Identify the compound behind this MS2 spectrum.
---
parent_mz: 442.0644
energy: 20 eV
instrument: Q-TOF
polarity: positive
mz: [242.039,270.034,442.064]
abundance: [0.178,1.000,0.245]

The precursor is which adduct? [M+H]+
Give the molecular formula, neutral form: C19H15N5O4S2
Translate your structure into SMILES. NS(=O)(=O)c1cccc(NC(=O)Cn2cnc3c(-c4ccccc4)nsc3c2=O)c1
